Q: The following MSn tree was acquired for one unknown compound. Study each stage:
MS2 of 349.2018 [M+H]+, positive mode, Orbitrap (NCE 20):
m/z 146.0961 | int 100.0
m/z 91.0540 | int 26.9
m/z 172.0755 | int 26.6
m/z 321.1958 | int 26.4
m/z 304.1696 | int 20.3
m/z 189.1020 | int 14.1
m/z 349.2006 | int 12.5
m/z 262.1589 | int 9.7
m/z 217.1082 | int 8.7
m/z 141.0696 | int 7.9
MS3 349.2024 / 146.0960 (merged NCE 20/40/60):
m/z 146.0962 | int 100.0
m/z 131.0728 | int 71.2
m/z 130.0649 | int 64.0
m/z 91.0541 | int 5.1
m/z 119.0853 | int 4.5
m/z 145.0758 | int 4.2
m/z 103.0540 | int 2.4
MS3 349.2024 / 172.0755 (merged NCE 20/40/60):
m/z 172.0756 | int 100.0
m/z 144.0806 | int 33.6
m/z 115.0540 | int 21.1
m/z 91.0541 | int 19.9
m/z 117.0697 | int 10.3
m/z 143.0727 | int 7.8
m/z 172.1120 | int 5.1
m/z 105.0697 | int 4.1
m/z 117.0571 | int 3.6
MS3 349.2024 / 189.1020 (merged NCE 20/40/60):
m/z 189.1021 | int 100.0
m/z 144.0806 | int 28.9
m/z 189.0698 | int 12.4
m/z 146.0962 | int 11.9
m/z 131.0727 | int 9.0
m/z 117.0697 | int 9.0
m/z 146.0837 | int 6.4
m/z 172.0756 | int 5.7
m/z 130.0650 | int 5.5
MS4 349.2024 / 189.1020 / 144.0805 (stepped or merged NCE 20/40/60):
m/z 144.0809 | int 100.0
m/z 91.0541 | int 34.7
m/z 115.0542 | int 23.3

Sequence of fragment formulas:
C21H25N4O+, minus C11H13N3O gives C10H12N+
1. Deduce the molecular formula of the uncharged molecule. C21H24N4O
2. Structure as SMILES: Cc1ccc(-n2cc(C(=O)NC(C)CCc3ccccc3)nn2)cc1C
